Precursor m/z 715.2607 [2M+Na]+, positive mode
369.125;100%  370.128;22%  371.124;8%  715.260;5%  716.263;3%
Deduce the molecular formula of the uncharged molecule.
C18H22N2O3S
Which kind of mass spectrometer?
Bruker timsTOF Pro 2
Collision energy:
20 eV
Collision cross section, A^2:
263.5
